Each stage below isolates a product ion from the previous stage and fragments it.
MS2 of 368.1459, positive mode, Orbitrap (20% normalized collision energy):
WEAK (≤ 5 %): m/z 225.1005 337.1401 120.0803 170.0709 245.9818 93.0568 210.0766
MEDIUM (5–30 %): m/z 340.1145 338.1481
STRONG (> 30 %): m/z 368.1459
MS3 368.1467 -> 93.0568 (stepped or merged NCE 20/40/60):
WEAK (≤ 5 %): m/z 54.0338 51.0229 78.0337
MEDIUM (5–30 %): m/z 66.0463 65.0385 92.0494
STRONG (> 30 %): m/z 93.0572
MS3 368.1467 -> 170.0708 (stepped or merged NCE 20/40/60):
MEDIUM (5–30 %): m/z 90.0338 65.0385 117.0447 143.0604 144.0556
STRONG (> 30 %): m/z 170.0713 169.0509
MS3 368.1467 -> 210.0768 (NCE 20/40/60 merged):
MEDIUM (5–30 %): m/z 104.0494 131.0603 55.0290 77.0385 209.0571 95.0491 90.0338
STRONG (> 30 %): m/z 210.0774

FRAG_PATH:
C17H18N7O3+ -(C11H11N6O3)-> C6H7N+
- What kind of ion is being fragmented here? [M+H]+
- Molecular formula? C17H17N7O3
- What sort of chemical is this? Organic nitrogen compounds > Organonitrogen compounds > Amines
- Inferred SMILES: CCOC(=O)Cc1nnc2c(N(CC)c3ccccc3)nc3nonc3n12
